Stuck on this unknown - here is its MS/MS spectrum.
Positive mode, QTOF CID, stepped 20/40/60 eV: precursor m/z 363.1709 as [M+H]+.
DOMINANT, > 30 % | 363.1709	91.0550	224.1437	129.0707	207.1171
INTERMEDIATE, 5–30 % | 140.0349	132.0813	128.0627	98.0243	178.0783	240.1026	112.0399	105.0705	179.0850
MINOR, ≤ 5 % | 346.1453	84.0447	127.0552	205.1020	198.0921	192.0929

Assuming [M+H]+, subtracting the adduct gives 363.1709 - 1.0073 = 362.1636 Da for the neutral.
Mass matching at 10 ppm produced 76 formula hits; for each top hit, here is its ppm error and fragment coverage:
C19H23FN2O4 -1.6 ppm, 96%
C22H22N2O3 +1.6 ppm, 97%
C12H20F2N8O3 +2.7 ppm, 97%
Rather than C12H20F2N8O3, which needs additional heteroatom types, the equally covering C22H22N2O3 is selected (+1.6 ppm, RDBE 13).
Can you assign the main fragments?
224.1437 C16H18N+, loss of C6H5NO3
207.1171 C16H15+, loss of C6H8N2O3
178.0783 C14H10+, loss of C8H13N2O3
140.0349 C6H6NO3+, loss of C16H17N
132.0813 C9H10N+, loss of C13H13NO3
129.0707 C10H9+, loss of C12H14N2O3
128.0627 C10H8+, loss of C12H15N2O3
98.0243 C4H4NO2+, loss of C18H19NO
91.0550 C7H7+, loss of C15H16N2O3; benzyl/tropylium
The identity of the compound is O=C1CC(CC(=O)N2CCc3ccccc3C2Cc2ccccc2)C(=O)N1, formula C22H22N2O3.
